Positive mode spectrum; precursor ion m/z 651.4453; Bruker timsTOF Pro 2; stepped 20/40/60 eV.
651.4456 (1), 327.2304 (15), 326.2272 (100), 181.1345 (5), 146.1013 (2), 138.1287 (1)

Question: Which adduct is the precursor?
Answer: [2M+H]+
Question: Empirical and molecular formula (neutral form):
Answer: C17H31N3OS
Question: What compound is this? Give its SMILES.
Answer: CSC1CCCCC1NC(=O)NC1CC2CCCC(C1)N2C
Question: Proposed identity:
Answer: 1-{9-methyl-9-azabicyclo[3.3.1]nonan-3-yl}-3-[2-(methylsulfanyl)cyclohexyl]urea
